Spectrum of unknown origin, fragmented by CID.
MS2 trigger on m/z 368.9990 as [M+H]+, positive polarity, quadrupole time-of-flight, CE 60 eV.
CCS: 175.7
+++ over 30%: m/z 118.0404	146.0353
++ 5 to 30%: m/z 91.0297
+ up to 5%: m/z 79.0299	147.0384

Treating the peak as [M+H]+ leaves a neutral of 368.9990 - 1.0073 = 367.9917 Da.
Elemental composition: C16H9BrN4O2, +2.3 ppm, RDBE 14.
Candidate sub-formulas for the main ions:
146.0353 C7H4N3O+, loss of C9H6BrNO
118.0404 C6H4N3+, loss of C10H6BrNO2
We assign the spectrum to 8-bromoquinolin-3-yl pyrazolo[1,5-a]pyrimidine-3-carboxylate, formula C16H9BrN4O2, SMILES O=C(Oc1cnc2c(Br)cccc2c1)c1cnn2cccnc12.
